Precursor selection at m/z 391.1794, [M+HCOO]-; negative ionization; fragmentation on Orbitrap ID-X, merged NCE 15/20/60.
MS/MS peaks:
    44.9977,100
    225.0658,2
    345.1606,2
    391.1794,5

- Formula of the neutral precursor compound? C18H26N4OS
- Which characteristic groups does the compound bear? urea, benzene ring, piperidine, thiazole
- SMILES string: CC(C)(C)NC(=O)NCC1CCN(c2nc3ccccc3s2)CC1
